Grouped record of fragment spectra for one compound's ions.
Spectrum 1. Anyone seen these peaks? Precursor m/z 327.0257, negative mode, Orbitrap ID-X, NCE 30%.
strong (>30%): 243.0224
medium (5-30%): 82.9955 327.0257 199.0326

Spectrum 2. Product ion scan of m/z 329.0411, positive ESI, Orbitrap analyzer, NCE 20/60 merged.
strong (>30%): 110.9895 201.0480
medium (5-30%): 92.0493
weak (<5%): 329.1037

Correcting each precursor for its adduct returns 328.0330 from 327.0257 as [M-H]-; 328.0338 from 329.0411 as [M+H]+.
Give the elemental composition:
C16H12N2O2S2
Fragmentation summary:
from the [M-H]- precursor, 243.0224 C12H7N2O2S-, 199.0326 C11H7N2S-, 82.9955 C4H3S-
Proposed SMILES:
O=C(Nc1ccccc1NC(=O)c1cccs1)c1cccs1
